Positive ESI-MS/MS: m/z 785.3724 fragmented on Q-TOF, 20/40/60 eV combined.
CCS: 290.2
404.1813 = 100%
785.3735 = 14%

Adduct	[2M+Na]+
Neutral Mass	381.1913
Formula	C19H23N7O2
Fragments	404.1813 C19H23N7NaO2+
